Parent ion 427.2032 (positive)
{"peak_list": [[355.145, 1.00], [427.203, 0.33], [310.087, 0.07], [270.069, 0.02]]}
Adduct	[M+H]+
Candidate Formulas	C20H26N8OS (+2.1 ppm), C12H30F4N8S2 (-2.8 ppm), C27H26N2O3 (+3.7 ppm), C16H32Cl2F4N4 (+4.5 ppm); 66 CHNOPSFCl formulas within 5 ppm
Formula	C20H26N8OS
Fragments	355.145 C16H19N8S+; 310.087 C14H12N7S+
Smiles	CCN(Cc1cc(Nc2nc(C)cn3c(-c4cn[nH]c4)cnc23)sn1)C(C)(C)CO
Instrument	Orbitrap ID-X
Collision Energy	NCE 20%
